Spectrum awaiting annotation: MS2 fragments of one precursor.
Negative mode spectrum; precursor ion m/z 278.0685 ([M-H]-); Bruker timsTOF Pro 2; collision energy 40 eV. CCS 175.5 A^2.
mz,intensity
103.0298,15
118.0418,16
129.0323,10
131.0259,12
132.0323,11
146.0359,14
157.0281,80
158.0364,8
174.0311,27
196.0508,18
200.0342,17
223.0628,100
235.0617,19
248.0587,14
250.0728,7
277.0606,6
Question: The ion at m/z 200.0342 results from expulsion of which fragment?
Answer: C5H4N
Question: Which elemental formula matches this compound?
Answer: C14H9N5O2
Question: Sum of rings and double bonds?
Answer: 13
Question: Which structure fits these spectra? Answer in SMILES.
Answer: O=c1[nH]c2cccc(-c3nc(-c4ccncc4)no3)c2[nH]1
